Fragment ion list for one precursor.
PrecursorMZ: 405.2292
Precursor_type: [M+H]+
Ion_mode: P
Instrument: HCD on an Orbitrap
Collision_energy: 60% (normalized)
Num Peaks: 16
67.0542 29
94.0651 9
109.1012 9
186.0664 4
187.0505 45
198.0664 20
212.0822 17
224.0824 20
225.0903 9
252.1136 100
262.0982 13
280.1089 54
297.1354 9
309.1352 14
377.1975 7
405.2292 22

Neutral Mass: 404.2212
Precursor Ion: C24H29N4O2+
Fragments: 280.1089 C16H14N3O2+, 252.1136 C15H14N3O+, 224.0824 C13H10N3O+, 198.0664 C11H8N3O+, 67.0542 C5H7+
Formula: C24H28N4O2
Rdbe: 13
Groups: amide, aniline nitrogen, benzene ring, piperidine, furan, pyrimidine
Smiles: O=C(NCCC1=CCCCC1)C1CCCN(c2ncnc3c2oc2ccccc23)C1
